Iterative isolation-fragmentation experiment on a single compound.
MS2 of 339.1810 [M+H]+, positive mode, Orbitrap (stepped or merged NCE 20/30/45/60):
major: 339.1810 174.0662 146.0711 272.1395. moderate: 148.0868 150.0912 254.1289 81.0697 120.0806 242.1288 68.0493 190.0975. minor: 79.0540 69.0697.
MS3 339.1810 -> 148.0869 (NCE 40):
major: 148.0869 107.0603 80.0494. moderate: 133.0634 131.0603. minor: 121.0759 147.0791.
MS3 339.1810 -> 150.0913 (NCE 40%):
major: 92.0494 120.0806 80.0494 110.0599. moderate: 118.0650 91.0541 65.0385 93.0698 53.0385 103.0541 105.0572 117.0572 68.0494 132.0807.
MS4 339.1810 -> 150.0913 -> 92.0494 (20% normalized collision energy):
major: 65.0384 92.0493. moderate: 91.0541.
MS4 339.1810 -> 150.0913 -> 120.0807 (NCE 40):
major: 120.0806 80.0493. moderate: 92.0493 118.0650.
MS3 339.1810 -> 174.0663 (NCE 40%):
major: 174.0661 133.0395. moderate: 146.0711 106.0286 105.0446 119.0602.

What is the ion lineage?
C19H23N4O2+ -(C11H13NO2)-> C8H10N3+
C19H23N4O2+ -(C10H11N3O)-> C9H12NO+ -(C3H6O)-> C6H6N+
C19H23N4O2+ -(C10H11N3O)-> C9H12NO+ -(CH2O)-> C8H10N+
C19H23N4O2+ -(C10H15NO)-> C9H8N3O+
Which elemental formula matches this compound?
C19H22N4O2
SMILES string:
Cc1nc2ccc(NC(=O)CC3(n4cccc4)CCOCC3)cc2[nH]1
